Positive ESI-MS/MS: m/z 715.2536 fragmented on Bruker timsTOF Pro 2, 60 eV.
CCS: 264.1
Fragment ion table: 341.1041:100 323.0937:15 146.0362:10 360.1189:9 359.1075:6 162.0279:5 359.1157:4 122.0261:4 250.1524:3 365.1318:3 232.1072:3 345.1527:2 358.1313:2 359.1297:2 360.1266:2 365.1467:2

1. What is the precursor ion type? [2M+H]+
2. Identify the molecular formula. C20H15N5O2
3. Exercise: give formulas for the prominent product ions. 341.1041 C20H13N4O2+, 323.0937 C20H11N4O+, 146.0362 C7H4N3O+
4. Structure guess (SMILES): NC(=O)c1cnn2c(C(=O)Nc3ccccc3-c3ccccc3)ccnc12
